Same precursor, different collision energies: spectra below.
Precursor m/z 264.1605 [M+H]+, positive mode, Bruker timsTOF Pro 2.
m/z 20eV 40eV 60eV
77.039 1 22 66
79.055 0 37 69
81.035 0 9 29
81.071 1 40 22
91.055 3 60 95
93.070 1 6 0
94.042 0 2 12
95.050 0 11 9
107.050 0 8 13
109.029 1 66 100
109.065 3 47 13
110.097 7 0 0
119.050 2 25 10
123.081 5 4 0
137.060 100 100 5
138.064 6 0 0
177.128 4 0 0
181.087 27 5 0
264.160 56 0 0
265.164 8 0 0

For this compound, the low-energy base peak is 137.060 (C8H9O2+) and the high-energy base peak is 109.029 (C6H5O2+).
{"fragments": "181.087 C10H13O3+; 137.060 C8H9O2+; 119.050 C8H7O+; 109.065 C7H9O+; 109.029 C6H5O2+; 107.050 C7H7O+; 95.050 C6H7O+; 94.042 C6H6O+", "formula": "C15H21NO3", "smiles": "CC(C)c1ccoc1C(=O)N1CCOC(C2CC2)C1"}
